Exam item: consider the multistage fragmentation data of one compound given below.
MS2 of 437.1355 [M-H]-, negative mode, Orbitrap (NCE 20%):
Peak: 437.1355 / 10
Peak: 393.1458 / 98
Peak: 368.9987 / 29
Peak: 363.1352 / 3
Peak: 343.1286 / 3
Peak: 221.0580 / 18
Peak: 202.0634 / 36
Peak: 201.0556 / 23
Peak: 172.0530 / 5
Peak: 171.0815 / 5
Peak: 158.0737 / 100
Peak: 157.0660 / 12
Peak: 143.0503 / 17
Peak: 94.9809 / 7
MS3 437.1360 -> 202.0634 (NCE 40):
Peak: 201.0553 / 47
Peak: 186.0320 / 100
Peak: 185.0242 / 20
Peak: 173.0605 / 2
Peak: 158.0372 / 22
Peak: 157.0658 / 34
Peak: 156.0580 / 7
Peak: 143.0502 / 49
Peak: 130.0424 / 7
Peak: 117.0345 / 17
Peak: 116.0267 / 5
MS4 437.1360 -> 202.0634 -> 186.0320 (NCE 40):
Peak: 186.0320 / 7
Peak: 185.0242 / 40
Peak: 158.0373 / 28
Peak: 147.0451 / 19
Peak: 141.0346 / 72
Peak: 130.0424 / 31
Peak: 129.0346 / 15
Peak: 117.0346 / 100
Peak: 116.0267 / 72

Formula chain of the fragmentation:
C26H20F3O3- -(C14H10F3)-> C12H10O3- -(CH4)-> C11H6O3-
formula	C26H21F3O3
smiles	CC#CC(CC(=O)O)c1ccc(OCc2cccc(-c3ccc(C(F)(F)F)cc3)c2)cc1
